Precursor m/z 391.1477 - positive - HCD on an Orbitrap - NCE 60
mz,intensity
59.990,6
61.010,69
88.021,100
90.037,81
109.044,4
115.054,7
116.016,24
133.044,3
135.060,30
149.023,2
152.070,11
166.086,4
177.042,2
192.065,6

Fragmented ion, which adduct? [M+H]+
Which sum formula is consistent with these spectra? C20H23FN2O3S
Structure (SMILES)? COc1ccc(NC(=O)N2CCSC(c3ccccc3F)CC2)cc1OC
